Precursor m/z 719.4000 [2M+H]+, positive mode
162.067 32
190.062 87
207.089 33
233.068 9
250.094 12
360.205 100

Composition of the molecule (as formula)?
C18H25N5O3
Proposed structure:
Cc1nn(CC(=O)NC(=O)NC2CCCC(C)C2C)c(=O)c(C#N)c1C
Instrument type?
Bruker timsTOF Pro 2
Energy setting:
20/40/60 eV combined
Collision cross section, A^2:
269.3
